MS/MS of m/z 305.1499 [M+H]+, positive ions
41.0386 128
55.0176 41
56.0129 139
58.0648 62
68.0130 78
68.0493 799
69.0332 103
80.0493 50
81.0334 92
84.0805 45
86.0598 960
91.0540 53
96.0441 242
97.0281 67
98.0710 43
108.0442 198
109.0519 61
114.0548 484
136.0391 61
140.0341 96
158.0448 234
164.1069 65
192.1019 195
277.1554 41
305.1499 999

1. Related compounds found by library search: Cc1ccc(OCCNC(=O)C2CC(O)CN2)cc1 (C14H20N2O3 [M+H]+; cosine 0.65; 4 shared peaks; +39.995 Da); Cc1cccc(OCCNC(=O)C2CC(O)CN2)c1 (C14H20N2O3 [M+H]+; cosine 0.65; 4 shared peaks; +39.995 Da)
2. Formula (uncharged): C16H20N2O4
3. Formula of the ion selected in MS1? C16H21N2O4+
4. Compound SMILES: CCCCOc1ccc(NC(=O)N2CC3CC2C(=O)O3)cc1
5. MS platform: Orbitrap ID-X, MSn scans merged into one pseudo-MS2
6. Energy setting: NCE 20/30/40/60 merged
